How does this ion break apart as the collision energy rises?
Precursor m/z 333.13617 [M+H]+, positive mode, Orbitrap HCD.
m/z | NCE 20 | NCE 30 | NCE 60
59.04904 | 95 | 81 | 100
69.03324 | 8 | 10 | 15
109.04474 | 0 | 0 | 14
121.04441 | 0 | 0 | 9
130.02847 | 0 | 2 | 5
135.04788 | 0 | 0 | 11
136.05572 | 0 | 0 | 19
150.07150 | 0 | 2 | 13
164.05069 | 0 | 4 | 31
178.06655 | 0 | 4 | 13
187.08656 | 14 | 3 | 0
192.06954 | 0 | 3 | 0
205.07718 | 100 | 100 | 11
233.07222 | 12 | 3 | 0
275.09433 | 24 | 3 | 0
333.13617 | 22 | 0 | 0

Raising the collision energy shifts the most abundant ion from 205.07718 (C11H10FN2O+) to 59.04904 (C3H7O+).
1. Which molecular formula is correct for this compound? C16H17FN4O3
2. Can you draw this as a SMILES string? COC(C)c1noc(COc2ccc(F)cc2-c2ccnn2C)n1
